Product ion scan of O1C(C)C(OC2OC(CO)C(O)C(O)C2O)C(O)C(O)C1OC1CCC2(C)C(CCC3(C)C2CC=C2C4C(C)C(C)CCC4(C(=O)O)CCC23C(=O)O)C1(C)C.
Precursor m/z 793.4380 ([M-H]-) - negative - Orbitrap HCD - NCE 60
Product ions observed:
strong (>30%): 59.0135 71.0135 73.0291 85.0291 101.0241
medium (5-30%): 55.0187 83.0135 89.0241 95.0135 99.0085 113.0241 441.3356
